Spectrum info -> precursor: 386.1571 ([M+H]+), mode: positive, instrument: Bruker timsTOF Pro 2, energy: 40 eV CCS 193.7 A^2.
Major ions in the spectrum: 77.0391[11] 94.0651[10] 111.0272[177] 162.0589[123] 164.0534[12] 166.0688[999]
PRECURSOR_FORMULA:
C17H28N3O3S2+
Exercise: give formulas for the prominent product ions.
166.0688 C9H12NS+; 162.0589 C6H12NO2S+; 111.0272 C6H7S+
Neutral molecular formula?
C17H27N3O3S2
functional_groups:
amide, tertiary amine, thiazole
Annotated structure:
CCc1nc2c(s1)C(N(C)C(=O)CN(C)C1CCS(=O)(=O)C1)CCC2
